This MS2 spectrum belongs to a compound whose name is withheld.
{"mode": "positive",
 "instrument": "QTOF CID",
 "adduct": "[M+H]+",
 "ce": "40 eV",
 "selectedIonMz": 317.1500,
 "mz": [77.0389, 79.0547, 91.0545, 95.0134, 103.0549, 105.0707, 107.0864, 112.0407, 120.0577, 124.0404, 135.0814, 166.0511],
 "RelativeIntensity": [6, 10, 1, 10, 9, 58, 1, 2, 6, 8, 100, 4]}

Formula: C17H20N2O4
Smiles: COc1ccccc1C(C)NC(=O)CCNC(=O)c1ccco1
